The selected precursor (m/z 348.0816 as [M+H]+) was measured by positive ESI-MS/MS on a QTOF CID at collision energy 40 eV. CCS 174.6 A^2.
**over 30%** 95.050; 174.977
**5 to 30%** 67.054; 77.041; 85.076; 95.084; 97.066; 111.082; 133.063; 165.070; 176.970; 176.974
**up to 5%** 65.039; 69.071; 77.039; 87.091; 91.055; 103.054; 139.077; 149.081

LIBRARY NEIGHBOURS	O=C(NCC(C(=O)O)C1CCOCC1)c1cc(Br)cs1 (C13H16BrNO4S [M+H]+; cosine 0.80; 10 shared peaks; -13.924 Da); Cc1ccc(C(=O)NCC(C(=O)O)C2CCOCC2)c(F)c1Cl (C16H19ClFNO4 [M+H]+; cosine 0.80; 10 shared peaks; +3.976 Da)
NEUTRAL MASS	347.0736
CANDIDATE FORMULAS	C15H16ClF2NO4 (+2.1 ppm), C13H18ClF4NOS (+2.7 ppm), C14H19FNO4PS (-3.8 ppm), C24H13NS (-7.3 ppm), C11H18ClF3N3O2P (-9.8 ppm); 100 CHNOPSFCl formulas within 10 ppm
FORMULA	C15H16ClF2NO4
SMILES	O=C(NCC(C(=O)O)C1CCOCC1)c1ccc(F)c(Cl)c1F
